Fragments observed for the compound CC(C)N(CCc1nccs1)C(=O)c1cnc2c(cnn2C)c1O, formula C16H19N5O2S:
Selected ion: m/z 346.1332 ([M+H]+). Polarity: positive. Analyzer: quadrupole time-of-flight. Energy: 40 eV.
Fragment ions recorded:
176.046[999];100.022[773];112.022[136];72.081[84];171.096[83];175.062[51];120.056[41]
